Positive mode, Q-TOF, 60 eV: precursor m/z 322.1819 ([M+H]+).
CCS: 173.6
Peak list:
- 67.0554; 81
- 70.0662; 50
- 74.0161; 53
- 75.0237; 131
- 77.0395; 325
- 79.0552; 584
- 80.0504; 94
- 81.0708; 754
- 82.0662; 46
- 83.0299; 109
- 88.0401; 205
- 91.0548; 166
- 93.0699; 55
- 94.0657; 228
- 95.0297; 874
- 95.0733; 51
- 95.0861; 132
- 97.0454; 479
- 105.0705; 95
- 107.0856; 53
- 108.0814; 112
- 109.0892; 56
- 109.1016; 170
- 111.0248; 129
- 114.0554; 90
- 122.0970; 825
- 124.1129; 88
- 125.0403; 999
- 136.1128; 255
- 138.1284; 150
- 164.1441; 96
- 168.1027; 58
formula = C18H24FNO3
smiles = O=C(O)C1CC2CCCCC2N1CCCOc1ccc(F)cc1
name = 1-[3-(4-fluorophenoxy)propyl]-octahydro-1H-indole-2-carboxylic acid
